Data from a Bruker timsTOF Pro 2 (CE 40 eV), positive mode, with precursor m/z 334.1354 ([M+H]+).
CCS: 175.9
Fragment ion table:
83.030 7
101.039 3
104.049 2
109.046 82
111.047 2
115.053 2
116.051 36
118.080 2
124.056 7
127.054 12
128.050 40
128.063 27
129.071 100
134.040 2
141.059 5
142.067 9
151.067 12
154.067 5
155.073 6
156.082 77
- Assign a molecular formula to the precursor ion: C20H17FN3O+
- Peak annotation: 155.073 C11H9N+, 151.067 C8H8FN2+, 128.050 C9H6N+, 127.054 C10H7+, 109.046 C7H6F+
- Proposed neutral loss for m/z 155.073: C9H8FN2O
- Molecular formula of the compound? C20H16FN3O
- Unsaturation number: 14
- SMILES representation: N#Cc1cccc(C2(c3nc(Cc4cccc(F)c4)no3)CCC2)c1
- Substance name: 3-(1-{3-[(3-fluorophenyl)methyl]-1,2,4-oxadiazol-5-yl}cyclobutyl)benzonitrile
